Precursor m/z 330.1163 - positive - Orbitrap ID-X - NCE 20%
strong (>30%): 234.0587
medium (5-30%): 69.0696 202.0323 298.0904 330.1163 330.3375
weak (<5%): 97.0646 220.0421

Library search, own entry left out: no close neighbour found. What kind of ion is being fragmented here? [M+H]+. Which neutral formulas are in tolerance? C8H15ClF3N9 (-0.2 ppm), C18H19NO3S (+1.4 ppm), C8H17F2N7O3S (+2.6 ppm); 28 CHNOPSFCl formulas within 5 ppm. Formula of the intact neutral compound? C18H19NO3S. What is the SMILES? COC(=O)c1cc(-c2ccccc2)sc1NC(=O)C1CCCC1.
